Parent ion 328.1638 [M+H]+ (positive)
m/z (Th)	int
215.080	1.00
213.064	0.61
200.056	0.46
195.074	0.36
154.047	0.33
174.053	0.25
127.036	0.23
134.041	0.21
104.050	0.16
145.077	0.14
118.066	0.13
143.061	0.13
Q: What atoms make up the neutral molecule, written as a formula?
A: C16H20F3N3O
Q: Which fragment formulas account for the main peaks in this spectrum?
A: 215.080 C10H10F3N2+, 213.064 C10H8F3N2+, 200.056 C9H7F3N2+, 174.053 C8H7F3N+, 104.050 C7H6N+
Q: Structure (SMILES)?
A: Cc1nc2c(c(C(F)(F)F)n1)CC(C(=O)N1CCCCC1)CC2
Q: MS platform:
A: Bruker timsTOF Pro 2
Q: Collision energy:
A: 60 eV
Q: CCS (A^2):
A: 173.4
